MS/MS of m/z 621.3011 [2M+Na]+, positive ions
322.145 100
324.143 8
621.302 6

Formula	C15H25NO3S
Instrument	Bruker timsTOF Pro 2
Collision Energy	20/40/60 eV combined
Ccs	247.0
